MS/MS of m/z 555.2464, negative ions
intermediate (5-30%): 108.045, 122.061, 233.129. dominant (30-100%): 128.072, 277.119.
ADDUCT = [2M-H]-
FORMULA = C14H18N2O4
PRECURSOR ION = C28H35N4O8-
SMILES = Cc1cccn(CC(=O)N2CCC(C(=O)O)CC2)c1=O
INSTRUMENT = Bruker timsTOF Pro 2
COLLISION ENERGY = 60 eV
CCS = 230.1
